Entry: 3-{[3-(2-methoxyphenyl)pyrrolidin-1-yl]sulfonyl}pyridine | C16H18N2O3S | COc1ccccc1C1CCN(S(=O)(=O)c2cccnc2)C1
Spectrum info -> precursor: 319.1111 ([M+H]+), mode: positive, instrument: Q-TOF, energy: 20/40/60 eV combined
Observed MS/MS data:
  78.034, 5 [C5H4N+]
  79.042, 10 [C5H5N+]
  80.049, 11 [C5H6N+]
  91.054, 8 [C7H7+]
  96.045, 6
  144.012, 6 [C5H6NO2S+]
  144.058, 15 [C10H8O+]
  146.069, 4
  147.078, 4
  159.080, 9 [C11H11O+]
  160.078, 5
  161.091, 13
  171.023, 4
  176.108, 100 [C11H14NO+]
  211.054, 8 [C9H11N2O2S+]
  319.112, 43 [C16H19N2O3S+]
